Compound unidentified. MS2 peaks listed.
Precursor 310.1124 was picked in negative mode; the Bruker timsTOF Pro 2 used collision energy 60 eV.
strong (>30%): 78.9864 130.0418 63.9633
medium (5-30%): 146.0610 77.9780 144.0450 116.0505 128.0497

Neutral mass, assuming [M-H]-: 310.1124 + 1.0073 = 311.1197 Da.
Considering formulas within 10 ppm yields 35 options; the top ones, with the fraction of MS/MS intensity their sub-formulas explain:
C14H19FN3O2P -0.7 ppm, 87%
C15H21NO4S +1.8 ppm, 100%
C8H18FN7O3S +6.7 ppm, 95%
The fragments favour C15H21NO4S (+1.8 ppm; RDBE 6).
Major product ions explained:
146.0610 C9H8NO-, loss of C6H12O3S
144.0450 C9H6NO-, loss of C6H14O3S
130.0418 C9H6O-, loss of C6H14NO3S
128.0497 C9H6N-, loss of C6H14O4S
116.0505 C8H6N-, loss of C7H14O4S
78.9864 CH3O2S-, loss of C14H17NO2
77.9780 CH2O2S-, loss of C14H18NO2
63.9633 O2S-, loss of C15H20NO2
Substructure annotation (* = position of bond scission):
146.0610 *NC1c2ccccc2CC1O
128.0497 *NC1c2ccccc2CC1*
78.9864 *CS(*)(=O)=O
77.9780 *CS(*)(=O)=O
Taken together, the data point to N-[(1R,2S)-2-hydroxy-2,3-dihydro-1H-inden-1-yl]-2-(2-methylpropane-2-sulfonyl)acetamide (C15H21NO4S; CC(C)(C)S(=O)(=O)CC(=O)NC1c2ccccc2CC1O).
